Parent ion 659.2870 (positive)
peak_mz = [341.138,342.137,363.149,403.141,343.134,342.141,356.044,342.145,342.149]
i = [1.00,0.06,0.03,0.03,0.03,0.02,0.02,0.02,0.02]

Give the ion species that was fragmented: [2M+Na]+. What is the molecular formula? C19H18N4O. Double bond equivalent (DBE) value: 13. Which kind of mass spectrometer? Bruker timsTOF Pro 2. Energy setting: 40 eV. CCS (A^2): 264.4.
